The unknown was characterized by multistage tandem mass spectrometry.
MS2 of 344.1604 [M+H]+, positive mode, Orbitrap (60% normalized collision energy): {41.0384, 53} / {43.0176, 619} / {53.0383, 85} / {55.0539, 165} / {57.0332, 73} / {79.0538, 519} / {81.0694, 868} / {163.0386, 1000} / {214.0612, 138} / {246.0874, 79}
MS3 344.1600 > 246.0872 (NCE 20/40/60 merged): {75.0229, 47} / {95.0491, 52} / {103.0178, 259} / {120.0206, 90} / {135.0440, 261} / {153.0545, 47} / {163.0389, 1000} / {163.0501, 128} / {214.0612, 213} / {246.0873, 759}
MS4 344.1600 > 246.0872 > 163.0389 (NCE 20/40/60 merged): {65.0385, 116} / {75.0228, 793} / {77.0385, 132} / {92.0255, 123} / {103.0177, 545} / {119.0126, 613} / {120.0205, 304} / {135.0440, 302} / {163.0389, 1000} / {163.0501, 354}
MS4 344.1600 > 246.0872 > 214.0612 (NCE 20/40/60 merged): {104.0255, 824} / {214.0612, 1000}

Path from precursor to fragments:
C18H22N3O4+ -(C6H10O)-> C12H12N3O3+ -(C3H5N3)-> C9H7O3+
C18H22N3O4+ -(C6H10O)-> C12H12N3O3+ -(CH4O)-> C11H8N3O2+
{"formula": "C18H21N3O4", "smiles": "COC(=O)c1ccc(C(=O)Nc2cnn(CC3CCCCO3)c2)cc1"}
